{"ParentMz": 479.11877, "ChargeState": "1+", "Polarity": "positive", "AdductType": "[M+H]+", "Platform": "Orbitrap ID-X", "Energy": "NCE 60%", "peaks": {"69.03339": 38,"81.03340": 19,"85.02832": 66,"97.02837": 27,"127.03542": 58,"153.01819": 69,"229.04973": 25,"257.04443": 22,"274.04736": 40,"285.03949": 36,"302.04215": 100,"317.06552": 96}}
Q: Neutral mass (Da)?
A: 478.1111
Q: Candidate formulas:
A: C14H24ClFN4O11 (+0.2 ppm), C22H22O12 (+0.8 ppm), C34H19ClO (-2.0 ppm), C19H27Cl2F3O6 (-4.6 ppm); 223 CHNOPSFCl formulas within 5 ppm
Q: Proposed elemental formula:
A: C22H22O12
Q: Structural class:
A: Phenylpropanoids and polyketides > Flavonoids > Flavonoid glycosides
Q: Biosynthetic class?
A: Shikimates and Phenylpropanoids; Flavonoids
Q: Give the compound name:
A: isorhamnetin-3-O-glucoside
Q: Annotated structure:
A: COc1cc(-c2oc3cc(O)cc(O)c3c(=O)c2OC2OC(CO)C(O)C(O)C2O)ccc1O
